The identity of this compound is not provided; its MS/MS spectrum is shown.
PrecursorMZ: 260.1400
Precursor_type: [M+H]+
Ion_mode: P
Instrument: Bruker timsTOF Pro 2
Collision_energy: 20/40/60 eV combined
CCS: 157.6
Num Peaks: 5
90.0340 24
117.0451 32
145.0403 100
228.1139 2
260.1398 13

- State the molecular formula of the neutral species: C14H17N3O2
- What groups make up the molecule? amide; methoxy; pyridine; imidazole
- Suggested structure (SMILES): COCCN(C(=O)c1cn2ccccc2n1)C1CC1
